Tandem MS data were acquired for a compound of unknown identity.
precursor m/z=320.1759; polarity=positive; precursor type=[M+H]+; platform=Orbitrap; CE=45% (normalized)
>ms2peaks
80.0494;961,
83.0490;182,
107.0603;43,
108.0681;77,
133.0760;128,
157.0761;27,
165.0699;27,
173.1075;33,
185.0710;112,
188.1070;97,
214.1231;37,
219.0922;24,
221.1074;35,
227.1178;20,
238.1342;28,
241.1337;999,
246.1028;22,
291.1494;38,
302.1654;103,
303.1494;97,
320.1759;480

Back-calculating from [M+H]+, 320.1759 - 1.0073 yields a neutral mass of 319.1686 Da.
Q: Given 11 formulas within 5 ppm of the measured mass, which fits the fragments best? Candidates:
C20H21N3O +0.5 ppm, 100%
C10H19F2N9O +1.8 ppm, 98%
C17H22FN3O2 -3.1 ppm, 88%
With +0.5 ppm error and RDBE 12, C20H21N3O fits the fragments better than the alternatives.
Fragment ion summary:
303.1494 C20H19N2O+, loss of ammonia (H3N)
302.1654 C20H20N3+, loss of water (H2O)
241.1337 C15H17N2O+, loss of C5H5N
185.0710 C11H9N2O+, loss of C9H13N
133.0760 C8H9N2+, loss of C12H13NO
108.0681 C6H8N2+, loss of C14H14NO
107.0603 C6H7N2+, loss of C14H15NO
83.0490 C5H7O+, loss of C15H15N3
80.0494 C5H6N+, loss of C15H16N2O
Parts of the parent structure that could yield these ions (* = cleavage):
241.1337 *C1Nc2ccccc2NC2=C1C(=O)CC(C)(C)C2
83.0490 *C(=O)CC(*)(C)C
80.0494 *c1ccccn1
The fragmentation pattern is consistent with CC1(C)CC(=O)C2=C(C1)Nc1ccccc1NC2c1ccccn1, formula C20H21N3O.
